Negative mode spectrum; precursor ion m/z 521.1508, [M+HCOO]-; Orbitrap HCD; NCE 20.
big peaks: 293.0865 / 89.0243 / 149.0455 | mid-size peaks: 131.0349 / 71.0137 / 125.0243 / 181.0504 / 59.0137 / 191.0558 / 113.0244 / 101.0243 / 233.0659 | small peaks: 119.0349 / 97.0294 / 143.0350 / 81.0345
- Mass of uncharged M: 476.1530
- Candidate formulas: C20H28O13 (-0.8 ppm), C24H29ClN2O4S (-2.2 ppm), C17H28F4N4O3S2 (-2.7 ppm), C17H20F4N8O4 (-3.7 ppm); 175 CHNOPSFCl formulas within 5 ppm
- Elemental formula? C20H28O13
- Identify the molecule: Primeverin
- Structural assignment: COC(=O)c1ccc(OC)cc1OC1OC(COC2OCC(O)C(O)C2O)C(O)C(O)C1O
